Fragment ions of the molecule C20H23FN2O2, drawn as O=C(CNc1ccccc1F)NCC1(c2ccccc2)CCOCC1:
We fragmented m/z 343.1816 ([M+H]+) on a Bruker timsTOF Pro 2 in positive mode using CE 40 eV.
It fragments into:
strong (>30%): 124.0562 [C7H7FN+]
medium (5-30%): 77.0389 [C6H5+] 91.0546 [C7H7+] 129.0702 [C10H9+] 157.1016 [C12H13+]
weak (<5%): 131.0861 [C10H11+] 142.0781 [C11H10+]
CCS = 183.8
